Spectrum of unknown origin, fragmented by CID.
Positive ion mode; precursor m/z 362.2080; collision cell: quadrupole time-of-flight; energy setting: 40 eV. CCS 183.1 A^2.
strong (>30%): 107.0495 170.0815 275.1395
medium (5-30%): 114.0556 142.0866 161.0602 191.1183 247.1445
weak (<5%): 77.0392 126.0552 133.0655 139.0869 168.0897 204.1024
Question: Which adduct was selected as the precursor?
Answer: [M+H]+
Question: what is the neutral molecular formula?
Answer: C19H27N3O4
Question: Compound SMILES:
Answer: O=C(CCC(=O)N1CCN(Cc2cccc(O)c2)CC1)N1CCOCC1
